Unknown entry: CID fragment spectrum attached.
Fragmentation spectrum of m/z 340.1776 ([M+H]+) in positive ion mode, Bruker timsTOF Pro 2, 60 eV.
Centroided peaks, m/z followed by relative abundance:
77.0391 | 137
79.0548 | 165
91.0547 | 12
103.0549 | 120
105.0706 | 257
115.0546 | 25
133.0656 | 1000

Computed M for [M+H]+: 340.1776 - 1.0073 = 339.1703
Mass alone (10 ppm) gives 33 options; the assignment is C18H21N5O2, error +2.4 ppm, RDBE 11.
Assign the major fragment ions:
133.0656 C9H9O+, loss of C9H13N5O
105.0706 C8H9+, loss of C10H13N5O2
103.0549 C8H7+, loss of C10H15N5O2
79.0548 C6H7+, loss of C12H15N5O2
77.0391 C6H5+, loss of C12H17N5O2; phenyl
For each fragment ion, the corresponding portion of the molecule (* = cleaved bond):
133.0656 *Cc1ccc2c(c1)CCO2
The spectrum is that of 3-{4-[(2,3-dihydro-1-benzofuran-5-yl)methyl]piperazine-1-carbonyl}pyrazin-2-amine, C18H21N5O2, SMILES Nc1nccnc1C(=O)N1CCN(Cc2ccc3c(c2)CCO3)CC1.
